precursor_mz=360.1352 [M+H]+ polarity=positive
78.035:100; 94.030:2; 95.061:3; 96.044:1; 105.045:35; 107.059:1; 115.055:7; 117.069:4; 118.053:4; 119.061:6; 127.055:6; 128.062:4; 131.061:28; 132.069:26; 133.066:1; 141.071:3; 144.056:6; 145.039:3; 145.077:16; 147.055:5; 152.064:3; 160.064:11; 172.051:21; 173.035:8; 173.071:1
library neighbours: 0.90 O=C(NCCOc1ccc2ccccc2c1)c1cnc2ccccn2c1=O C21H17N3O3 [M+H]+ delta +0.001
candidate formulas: C21H17N3O3 (+2.6 ppm), C10H25N5O5S2 (-5.0 ppm), C13H24ClF2N3O2S (+9.3 ppm), C12H27Cl2N5OS (-9.5 ppm); 85 CHNOPSFCl formulas within 10 ppm
formula: C21H17N3O3
groups: amide, benzene ring, pyridine, pyrimidine
smiles: O=C(NCCOc1cccc2ccccc12)c1cnc2ccccn2c1=O
instrument: Bruker timsTOF Pro 2
collision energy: 60 eV
ccs: 171.5
